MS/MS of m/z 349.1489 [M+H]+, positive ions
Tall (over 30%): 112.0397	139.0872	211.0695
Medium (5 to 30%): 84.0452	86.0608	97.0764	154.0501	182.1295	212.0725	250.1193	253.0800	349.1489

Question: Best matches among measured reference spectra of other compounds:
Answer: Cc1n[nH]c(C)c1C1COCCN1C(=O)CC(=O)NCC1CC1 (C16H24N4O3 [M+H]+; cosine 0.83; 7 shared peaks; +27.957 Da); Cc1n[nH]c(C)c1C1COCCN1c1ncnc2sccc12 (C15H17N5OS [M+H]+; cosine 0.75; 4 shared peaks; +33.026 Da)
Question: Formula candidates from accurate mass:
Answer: C14H19F3N4O3 (+2.0 ppm), C9H20ClF3N8O (+4.5 ppm), C19H24O4S (+6.0 ppm); 72 CHNOPSFCl formulas within 10 ppm
Question: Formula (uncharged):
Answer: C14H19F3N4O3
Question: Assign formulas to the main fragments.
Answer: 253.0800 C9H12F3N2O3+; 211.0695 C7H10F3N2O2+; 139.0872 C7H11N2O+; 112.0397 C5H6NO2+; 97.0764 C5H9N2+
Question: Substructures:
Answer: amide, morpholine, pyrazole, trifluoromethyl
Question: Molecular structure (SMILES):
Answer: Cc1n[nH]c(C)c1C1COCCN1C(=O)CC(=O)NCC(F)(F)F
Question: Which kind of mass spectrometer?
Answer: Bruker timsTOF Pro 2
Question: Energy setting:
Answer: stepped 20/40/60 eV
Question: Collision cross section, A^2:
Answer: 172.1
